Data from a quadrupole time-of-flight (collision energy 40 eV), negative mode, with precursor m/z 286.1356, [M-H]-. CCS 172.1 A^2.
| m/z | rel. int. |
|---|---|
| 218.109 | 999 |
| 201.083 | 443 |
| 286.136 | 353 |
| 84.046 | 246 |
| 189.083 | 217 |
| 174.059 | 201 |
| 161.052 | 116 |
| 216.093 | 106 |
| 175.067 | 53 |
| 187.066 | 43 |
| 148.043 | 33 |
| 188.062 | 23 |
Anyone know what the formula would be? C16H18FN3O
Detected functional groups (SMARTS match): amide, benzene ring, piperidine, imidazole, aryl fluoride
Proposed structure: c1ccc2[nH]c(C3CCN(C(=O)C4CC4)CC3)nc2c1F
